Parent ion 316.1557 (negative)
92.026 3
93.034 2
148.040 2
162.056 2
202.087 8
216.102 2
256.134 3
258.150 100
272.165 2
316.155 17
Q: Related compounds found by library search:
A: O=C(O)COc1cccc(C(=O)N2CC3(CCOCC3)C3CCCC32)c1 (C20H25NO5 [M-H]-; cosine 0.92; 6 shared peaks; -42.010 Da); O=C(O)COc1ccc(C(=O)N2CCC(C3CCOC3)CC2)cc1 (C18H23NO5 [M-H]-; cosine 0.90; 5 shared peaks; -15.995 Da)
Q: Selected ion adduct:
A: [M-H]-
Q: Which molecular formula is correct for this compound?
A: C18H23NO4
Q: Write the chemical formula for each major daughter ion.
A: 258.150 C16H20NO2-; 202.087 C12H12NO2-; 92.026 C6H4O-
Q: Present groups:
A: carboxylic acid; amide; benzene ring; piperidine
Q: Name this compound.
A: 2-{3-[3-(but-2-en-1-yl)piperidine-1-carbonyl]phenoxy}acetic acid
Q: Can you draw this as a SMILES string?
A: CC=CCC1CCCN(C(=O)c2cccc(OCC(=O)O)c2)C1
Q: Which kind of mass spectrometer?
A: Bruker timsTOF Pro 2
Q: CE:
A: 20/40/60 eV combined
Q: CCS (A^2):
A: 176.6
